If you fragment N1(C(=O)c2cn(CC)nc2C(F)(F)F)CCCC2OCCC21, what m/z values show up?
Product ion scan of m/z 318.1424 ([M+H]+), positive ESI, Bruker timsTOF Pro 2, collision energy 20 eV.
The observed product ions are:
peaks = [(110.097, 35.0, "C7H12N+"), (191.043, 100.0, "C7H6F3N2O+"), (298.137, 28.3, "C14H18F2N3O2+"), (300.135, 3.6, "C14H17F3N3O+"), (318.143, 60.2, "C14H19F3N3O2+")]
